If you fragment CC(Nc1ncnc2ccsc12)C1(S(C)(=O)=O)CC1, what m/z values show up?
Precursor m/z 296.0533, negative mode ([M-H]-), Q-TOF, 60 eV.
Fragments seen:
Abundant: m/z 63.963, 78.987, 149.017
Low abundance: m/z 150.010, 150.012, 176.026
Ion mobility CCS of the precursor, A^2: 163.8
